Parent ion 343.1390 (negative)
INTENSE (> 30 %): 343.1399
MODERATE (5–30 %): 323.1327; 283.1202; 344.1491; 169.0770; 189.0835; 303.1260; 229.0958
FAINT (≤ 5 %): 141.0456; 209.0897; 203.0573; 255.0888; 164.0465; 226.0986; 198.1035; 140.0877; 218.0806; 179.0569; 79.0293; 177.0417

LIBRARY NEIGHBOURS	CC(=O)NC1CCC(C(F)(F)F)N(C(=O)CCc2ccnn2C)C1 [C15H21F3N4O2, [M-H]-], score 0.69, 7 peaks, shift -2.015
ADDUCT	[M-H]-
FORMULA	C15H19F3N4O2
PRECURSOR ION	C15H18F3N4O2-
FRAGMENTS	323.1327 C15H17F2N4O2-, 303.1260 C15H16FN4O2-, 283.1202 C15H15N4O2-, 203.0573 C9H7N4O2-
NEUTRAL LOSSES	FH (hydrogen fluoride) to 323.1327
GROUPS	nitrile; pyrimidine; trifluoromethyl
SMILES	Cn1c(NC2CCCCC2CC(F)(F)F)c(C#N)c(=O)n(C)c1=O
INSTRUMENT	Bruker timsTOF Pro 2
COLLISION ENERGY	20/40/60 eV combined
CCS	175.0
